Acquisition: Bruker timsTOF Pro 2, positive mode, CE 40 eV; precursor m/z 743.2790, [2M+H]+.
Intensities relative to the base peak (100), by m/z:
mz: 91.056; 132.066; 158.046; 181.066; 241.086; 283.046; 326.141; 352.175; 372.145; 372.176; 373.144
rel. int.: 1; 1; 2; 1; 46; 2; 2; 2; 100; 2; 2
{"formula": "C20H21NO6", "fragments": "372.145 C20H22NO6+; 241.086 C15H13O3+", "smiles": "COc1cc(C(=O)N2CCOC(C(=O)O)C2)ccc1OCc1ccccc1"}
